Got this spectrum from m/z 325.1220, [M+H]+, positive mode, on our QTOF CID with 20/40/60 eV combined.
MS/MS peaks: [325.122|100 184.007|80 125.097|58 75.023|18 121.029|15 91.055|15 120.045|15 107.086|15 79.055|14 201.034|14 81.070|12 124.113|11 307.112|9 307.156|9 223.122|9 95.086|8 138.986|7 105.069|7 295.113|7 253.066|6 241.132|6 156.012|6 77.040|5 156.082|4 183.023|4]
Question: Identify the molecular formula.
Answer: C15H20N2O4S
Question: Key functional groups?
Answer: amide, sulfonamide, benzene ring
Question: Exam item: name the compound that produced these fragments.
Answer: N-(2-cyclopropyl-3-methyloxolan-3-yl)-4-sulfamoylbenzamide
Question: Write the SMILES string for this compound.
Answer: CC1(NC(=O)c2ccc(S(N)(=O)=O)cc2)CCOC1C1CC1
